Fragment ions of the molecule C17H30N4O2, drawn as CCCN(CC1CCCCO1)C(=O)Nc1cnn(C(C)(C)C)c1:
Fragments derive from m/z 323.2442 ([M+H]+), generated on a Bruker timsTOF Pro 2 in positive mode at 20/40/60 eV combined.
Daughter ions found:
MZ: [79.054, 81.070, 97.065, 98.097, 99.081, 110.035, 140.144, 156.139, 158.155, 184.134, 267.183, 323.245]
i: [3, 8, 6, 4, 3, 22, 3, 4, 100, 23, 80, 30]
Collision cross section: 188.4
